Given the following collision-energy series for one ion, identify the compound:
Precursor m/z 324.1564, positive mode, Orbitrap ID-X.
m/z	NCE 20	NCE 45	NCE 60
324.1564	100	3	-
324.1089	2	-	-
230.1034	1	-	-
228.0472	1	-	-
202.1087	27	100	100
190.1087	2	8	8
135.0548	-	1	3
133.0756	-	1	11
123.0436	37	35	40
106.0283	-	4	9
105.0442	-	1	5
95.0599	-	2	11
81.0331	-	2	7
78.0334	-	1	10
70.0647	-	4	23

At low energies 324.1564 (C16H18N7O+) dominates the spectrum; 202.1087 (C10H12N5+) does so at high energies.
- Selected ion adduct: [M+H]+
- Which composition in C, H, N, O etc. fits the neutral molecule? C16H17N7O
- Identify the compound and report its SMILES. c1cc(C(=O)NCc2nnc3ccc(N4CCCC4)nn23)ccn1
